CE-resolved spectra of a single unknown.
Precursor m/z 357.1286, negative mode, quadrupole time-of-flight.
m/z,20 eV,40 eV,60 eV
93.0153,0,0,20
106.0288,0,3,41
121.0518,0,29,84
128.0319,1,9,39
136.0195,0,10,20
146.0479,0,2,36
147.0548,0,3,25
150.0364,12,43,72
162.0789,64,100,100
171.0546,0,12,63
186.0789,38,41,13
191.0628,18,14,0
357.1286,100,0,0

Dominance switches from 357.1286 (C17H15F2N6O-) to 162.0789 (C7H8N5-) across the collision energy range.
{"adduct": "[M-H]-", "formula": "C17H16F2N6O", "smiles": "Cc1nc(NC2CC(=O)N(c3c(F)cccc3F)C2)c2cnn(C)c2n1"}
